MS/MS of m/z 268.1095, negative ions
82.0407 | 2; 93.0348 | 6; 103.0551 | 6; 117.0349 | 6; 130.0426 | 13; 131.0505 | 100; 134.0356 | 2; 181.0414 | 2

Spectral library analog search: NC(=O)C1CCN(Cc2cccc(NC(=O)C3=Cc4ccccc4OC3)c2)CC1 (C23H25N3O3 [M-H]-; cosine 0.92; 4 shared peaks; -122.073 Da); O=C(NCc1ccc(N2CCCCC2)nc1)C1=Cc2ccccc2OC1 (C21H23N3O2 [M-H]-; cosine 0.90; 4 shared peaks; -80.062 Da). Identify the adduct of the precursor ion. [M-H]-. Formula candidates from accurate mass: C15H15N3O2 (+1.3 ppm), C10H16ClN7 (+4.5 ppm), C14H20ClNO2 (-5.5 ppm), C10H15F4N3O (+6.1 ppm), C8H12FN9O (+7.0 ppm); 19 CHNOPSFCl formulas within 10 ppm. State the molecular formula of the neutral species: C15H15N3O2. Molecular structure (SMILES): CCn1nccc1NC(=O)C1=Cc2ccccc2OC1. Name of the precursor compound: N-(1-ethyl-1H-pyrazol-5-yl)-2H-chromene-3-carboxamide. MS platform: Bruker timsTOF Pro 2. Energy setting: 40 eV. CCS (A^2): 164.2.
